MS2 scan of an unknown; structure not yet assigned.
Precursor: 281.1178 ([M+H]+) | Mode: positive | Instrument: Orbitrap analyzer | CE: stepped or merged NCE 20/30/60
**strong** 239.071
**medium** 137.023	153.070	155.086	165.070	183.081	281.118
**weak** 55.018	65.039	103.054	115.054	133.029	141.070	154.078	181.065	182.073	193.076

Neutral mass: 280.1099
Formula, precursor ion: C18H17O3+
m/z 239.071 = C15H11O3+
MolecularFormula: C18H16O3
How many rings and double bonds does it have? 11
Tentative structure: CC(C)Oc1ccc2c(=O)c(-c3ccccc3)coc2c1
What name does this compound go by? ipriflavone
